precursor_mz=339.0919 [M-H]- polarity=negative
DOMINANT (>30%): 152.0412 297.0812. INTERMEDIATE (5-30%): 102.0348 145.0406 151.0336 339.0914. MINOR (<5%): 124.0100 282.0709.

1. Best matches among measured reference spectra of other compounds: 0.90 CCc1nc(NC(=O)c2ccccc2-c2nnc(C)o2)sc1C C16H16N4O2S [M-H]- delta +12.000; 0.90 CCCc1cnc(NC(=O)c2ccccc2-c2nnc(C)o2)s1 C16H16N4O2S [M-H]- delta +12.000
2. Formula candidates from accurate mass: C17H16N4O2S (-0.6 ppm), C15H10F2N8 (-1.4 ppm), C12H11F3N8O (-4.7 ppm), C14H14F6N2O (-5.5 ppm); 86 CHNOPSFCl formulas within 10 ppm
3. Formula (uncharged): C17H16N4O2S
4. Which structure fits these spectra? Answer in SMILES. C(=O)(Nc1nc2c(s1)CCCC2)c1ccccc1-c1nnc(C)o1
5. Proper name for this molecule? 2-(5-methyl-1,3,4-oxadiazol-2-yl)-N-(4,5,6,7-tetrahydro-1,3-benzothiazol-2-yl)benzamide
6. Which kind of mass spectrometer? Bruker timsTOF Pro 2
7. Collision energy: 20/40/60 eV combined
8. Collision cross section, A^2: 182.2
